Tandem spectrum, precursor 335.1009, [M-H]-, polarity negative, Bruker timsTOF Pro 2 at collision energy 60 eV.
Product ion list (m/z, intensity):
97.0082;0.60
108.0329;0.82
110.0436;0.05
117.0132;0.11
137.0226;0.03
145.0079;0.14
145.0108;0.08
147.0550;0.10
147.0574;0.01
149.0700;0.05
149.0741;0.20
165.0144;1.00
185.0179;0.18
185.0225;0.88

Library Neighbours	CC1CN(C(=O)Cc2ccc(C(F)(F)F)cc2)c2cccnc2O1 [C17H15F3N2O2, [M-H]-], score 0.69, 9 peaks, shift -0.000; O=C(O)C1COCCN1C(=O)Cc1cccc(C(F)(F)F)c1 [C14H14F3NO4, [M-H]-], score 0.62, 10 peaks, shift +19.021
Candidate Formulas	C9H19F3N4O4S (+0.8 ppm), C17H15F3N2O2 (-1.1 ppm), C10H20F4N4S2 (+4.8 ppm), C10H20F3N2O5P (+5.9 ppm), C10H18FN6O4P (-8.8 ppm); 80 CHNOPSFCl formulas within 10 ppm
Formula	C17H15F3N2O2
Fragments	185.0225 C9H4F3O-, 108.0329 C5H4N2O-, 97.0082 C8H-
Rdbe	10
Smiles	CC1CN(C(=O)Cc2cccc(C(F)(F)F)c2)c2cccnc2O1
